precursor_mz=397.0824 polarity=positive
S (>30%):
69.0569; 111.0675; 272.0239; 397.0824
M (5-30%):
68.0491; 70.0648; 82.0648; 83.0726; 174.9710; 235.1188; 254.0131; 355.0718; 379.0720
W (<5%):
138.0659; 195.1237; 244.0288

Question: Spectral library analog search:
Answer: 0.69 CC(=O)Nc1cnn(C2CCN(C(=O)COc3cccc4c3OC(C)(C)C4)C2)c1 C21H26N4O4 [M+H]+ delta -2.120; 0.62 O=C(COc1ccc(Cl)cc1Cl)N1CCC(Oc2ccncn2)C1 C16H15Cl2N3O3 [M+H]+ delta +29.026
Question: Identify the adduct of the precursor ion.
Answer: [M+H]+
Question: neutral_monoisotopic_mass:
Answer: 396.0756
Question: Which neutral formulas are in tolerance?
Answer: C17H18Cl2N4O3 (-1.2 ppm), C21H17O6P (-2.9 ppm), C22H17ClO5 (-3.4 ppm); 110 CHNOPSFCl formulas within 5 ppm
Question: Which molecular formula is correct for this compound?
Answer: C17H18Cl2N4O3
Question: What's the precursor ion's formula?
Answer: C17H19Cl2N4O3+
Question: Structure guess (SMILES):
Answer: CC(=O)Nc1cnn(C2CCN(C(=O)COc3ccc(Cl)cc3Cl)C2)c1
Question: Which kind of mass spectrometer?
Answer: Orbitrap ID-X
Question: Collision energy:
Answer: stepped or merged NCE 20/30/60
